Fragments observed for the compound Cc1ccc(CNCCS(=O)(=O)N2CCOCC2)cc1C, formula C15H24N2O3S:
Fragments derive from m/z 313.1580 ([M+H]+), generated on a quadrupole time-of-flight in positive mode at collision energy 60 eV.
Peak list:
65.039:2
77.039:14 "C6H5+"
79.055:7
91.055:72 "C7H7+"
93.071:6 "C7H9+"
103.055:15 "C8H7+"
104.062:17 "C8H8+"
115.055:8 "C9H7+"
117.071:17 "C9H9+"
119.086:100 "C9H11+"
Collision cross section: 178.6
